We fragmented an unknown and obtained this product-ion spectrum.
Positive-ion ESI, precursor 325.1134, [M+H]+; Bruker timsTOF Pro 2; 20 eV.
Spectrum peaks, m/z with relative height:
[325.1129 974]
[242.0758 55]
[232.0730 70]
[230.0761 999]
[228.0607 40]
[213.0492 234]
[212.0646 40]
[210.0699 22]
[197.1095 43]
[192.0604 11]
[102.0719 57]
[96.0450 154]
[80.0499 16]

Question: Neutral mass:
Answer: 324.1056
Question: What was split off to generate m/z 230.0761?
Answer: C5H5NO
Question: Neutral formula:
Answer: C14H17FN4O2S
Question: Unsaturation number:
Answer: 8
Question: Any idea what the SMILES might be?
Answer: Cc1oncc1CN1CC(F)CC1CNC(=O)c1ccsn1
